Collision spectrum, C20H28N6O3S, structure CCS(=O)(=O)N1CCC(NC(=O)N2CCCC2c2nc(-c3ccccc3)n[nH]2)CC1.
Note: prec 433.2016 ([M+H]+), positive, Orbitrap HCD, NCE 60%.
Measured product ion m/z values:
Big peaks: 146.071 [C8H8N3+] 70.065 [C4H8N+] 198.102 [C12H12N3+]
Small peaks: 241.108 [C13H13N4O+] 196.087 [C12H10N3+] 104.049 95.060 [C5H7N2+] 84.080 [C5H10N+] 185.094
